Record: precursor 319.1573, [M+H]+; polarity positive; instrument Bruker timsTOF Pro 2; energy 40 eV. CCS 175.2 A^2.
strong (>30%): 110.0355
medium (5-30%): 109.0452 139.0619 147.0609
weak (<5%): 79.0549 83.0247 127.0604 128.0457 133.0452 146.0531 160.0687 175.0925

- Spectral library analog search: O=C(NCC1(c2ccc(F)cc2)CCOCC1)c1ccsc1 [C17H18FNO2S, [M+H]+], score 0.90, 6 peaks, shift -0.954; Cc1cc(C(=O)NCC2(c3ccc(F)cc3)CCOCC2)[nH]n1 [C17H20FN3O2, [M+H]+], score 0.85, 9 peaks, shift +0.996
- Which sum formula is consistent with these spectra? C16H19FN4O2
- Main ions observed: 160.0687 C11H9F+, 147.0609 C10H8F+, 139.0619 C5H7N4O+, 127.0604 C4H7N4O+, 109.0452 C7H6F+
- What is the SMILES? Cn1cnc(C(=O)N2CCC(O)(Cc3cccc(F)c3)CC2)n1
